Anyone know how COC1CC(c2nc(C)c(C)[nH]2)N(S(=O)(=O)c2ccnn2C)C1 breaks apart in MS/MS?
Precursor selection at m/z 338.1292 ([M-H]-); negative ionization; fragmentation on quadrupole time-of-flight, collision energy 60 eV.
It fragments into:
77.967  8 <NO2S->,
81.046  58 <C4H5N2->,
131.061  25 <C8H7N2->,
133.077  100 <C8H9N2->,
145.008  7 <C4H5N2O2S->,
160.019  8
CCS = 179.4
